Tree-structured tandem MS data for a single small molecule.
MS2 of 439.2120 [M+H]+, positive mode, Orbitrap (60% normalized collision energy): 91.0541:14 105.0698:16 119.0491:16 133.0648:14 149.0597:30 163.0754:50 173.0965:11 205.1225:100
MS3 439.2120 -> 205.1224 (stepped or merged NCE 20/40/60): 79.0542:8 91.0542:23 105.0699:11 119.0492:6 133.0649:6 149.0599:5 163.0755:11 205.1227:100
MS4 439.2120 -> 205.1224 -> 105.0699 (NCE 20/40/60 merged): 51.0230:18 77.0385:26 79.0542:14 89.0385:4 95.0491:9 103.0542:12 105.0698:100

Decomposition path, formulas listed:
C26H31O6+ -(C13H14O4)-> C13H17O2+ -(C5H8O2)-> C8H9+
{"formula": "C26H30O6", "class": "Isoflavonoids / O-methylated isoflavonoids", "smiles": "C=CC(C)(C)c1cc(C2COc3cc(O)c(CC=C(C)C)c(O)c3C2=O)c(OC)cc1O", "name": "Tomentosanol A", "reported_from": "Sophora tonkinensis, Sophora tomentosa"}
